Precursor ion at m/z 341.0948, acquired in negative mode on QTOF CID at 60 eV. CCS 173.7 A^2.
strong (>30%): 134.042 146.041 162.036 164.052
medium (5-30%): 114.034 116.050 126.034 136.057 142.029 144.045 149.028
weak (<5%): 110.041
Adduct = [M-H]-
Formula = C18H15FN2O4
Smiles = O=C1CC(C(=O)NCc2cccc(C(=O)O)c2)c2ccc(F)cc2N1
